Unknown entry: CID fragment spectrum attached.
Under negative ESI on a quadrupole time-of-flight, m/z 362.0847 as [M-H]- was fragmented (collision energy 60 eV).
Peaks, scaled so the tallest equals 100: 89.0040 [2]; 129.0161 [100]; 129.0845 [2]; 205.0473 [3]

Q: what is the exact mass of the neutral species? 363.0918
What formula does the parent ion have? C18H14F2NO5-
Fragment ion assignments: 205.0473 C12H7F2O-; 129.0161 C6H3F2O-
Fragment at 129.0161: C6H3F2O-
What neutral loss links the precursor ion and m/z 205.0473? C6H7NO4
From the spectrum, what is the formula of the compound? C18H15F2NO5
Unsaturation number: 11
Can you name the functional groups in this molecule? carboxylic acid; amide; benzene ring; morpholine; aryl fluoride
Please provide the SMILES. O=C(O)C1COCCN1C(=O)c1ccc(Oc2ccc(F)c(F)c2)cc1
